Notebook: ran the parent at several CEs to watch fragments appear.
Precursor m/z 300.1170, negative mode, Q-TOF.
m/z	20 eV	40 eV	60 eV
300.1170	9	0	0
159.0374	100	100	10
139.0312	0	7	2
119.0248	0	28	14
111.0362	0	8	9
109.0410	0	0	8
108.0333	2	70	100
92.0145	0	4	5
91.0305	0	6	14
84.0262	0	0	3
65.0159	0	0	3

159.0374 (C6H5F2N2O-) rules the low-energy spectrum, and 108.0333 (C5H4N2O-) rules the high-energy one.
1. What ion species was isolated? [M-H]-
2. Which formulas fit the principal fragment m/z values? 159.0374 C6H5F2N2O-, 119.0248 C6H3N2O-, 108.0333 C5H4N2O-, 91.0305 C5H3N2-
3. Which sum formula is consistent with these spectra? C13H17F2N3O3
4. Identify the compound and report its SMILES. CCC1OCCC1NC(=O)Nc1ccc(OC(F)F)nc1
